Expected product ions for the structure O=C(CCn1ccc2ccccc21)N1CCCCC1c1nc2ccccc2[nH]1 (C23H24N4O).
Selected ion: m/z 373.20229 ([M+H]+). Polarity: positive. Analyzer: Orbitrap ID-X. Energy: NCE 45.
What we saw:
BEGIN PEAKS
70.06474=24 [C4H8N+]
84.08038=100 [C5H10N+]
119.05994=67 [C7H7N2+]
130.06474=44 [C9H8N+]
133.07560=17 [C8H9N2+]
172.07532=3 [C11H10NO+]
185.10691=23 [C12H13N2+]
202.13347=8 [C12H16N3+]
256.14395=4 [C15H18N3O+]
373.20218=2 [C23H25N4O+]
END PEAKS
